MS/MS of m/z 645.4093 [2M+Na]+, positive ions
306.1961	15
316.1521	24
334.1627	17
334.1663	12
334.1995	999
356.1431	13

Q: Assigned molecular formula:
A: C17H29NO4
Q: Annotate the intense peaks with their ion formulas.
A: 334.1995 C17H29NNaO4+
Q: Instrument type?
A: Bruker timsTOF Pro 2
Q: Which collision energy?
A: stepped 20/40/60 eV
Q: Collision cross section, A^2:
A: 251.4
